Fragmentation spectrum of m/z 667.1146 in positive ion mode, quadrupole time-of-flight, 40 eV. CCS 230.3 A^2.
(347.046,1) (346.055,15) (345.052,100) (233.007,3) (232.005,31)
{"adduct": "[2M+Na]+", "formula": "C14H14N2O5S"}
